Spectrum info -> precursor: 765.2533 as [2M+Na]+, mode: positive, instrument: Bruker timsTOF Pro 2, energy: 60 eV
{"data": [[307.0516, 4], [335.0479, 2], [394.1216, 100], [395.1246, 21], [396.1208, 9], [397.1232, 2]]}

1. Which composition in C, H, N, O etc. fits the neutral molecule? C16H22FN3O4S
